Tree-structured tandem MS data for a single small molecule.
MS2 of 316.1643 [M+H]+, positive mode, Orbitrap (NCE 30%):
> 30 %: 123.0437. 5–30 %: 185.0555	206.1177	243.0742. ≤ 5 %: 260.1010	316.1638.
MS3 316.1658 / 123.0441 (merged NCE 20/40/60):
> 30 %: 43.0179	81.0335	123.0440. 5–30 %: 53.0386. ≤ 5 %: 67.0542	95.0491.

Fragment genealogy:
C17H22N3O3+, minus C10H15N3O gives C7H7O2+
formula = C17H21N3O3
smiles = Cc1ccc(OC2CCCN(C(=O)c3cc(C)oc3C)C2)nn1
